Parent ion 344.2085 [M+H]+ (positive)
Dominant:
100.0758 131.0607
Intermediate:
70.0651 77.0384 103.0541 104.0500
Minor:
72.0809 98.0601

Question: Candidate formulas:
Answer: C9H27FN9O2P (+0.8 ppm), C18H25N5O2 (+1.2 ppm), C12H27F2N5O4 (-5.5 ppm); 28 CHNOPSFCl formulas within 10 ppm
Question: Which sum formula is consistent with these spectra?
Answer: C18H25N5O2
Question: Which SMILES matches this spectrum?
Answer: C1COCCN1CC(=O)N1CCN(Cc2cccc3cn[nH]c23)CC1
Question: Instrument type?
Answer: Bruker timsTOF Pro 2
Question: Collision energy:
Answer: 60 eV
Question: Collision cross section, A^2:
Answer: 174.5
